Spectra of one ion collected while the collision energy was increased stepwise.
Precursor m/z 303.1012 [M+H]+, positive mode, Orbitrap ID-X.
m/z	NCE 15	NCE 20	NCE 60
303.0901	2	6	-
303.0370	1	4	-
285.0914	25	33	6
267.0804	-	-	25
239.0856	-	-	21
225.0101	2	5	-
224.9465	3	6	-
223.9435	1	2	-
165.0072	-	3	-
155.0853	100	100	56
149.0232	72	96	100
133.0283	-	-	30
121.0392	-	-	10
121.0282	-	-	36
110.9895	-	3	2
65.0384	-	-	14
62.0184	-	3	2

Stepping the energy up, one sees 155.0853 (C12H11+) lose its lead to 149.0232 (C8H5O3+).
Major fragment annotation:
285.0914 C20H13O2+; 267.0804 C20H11O+; 239.0856 C19H11+; 155.0853 C12H11+; 149.0232 C8H5O3+; 133.0283 C8H5O2+; 121.0282 C7H5O2+
Write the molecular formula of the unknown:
C20H14O3
Compound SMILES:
O=C(O)c1ccccc1C(=O)c1ccc2c3c(cccc13)CC2
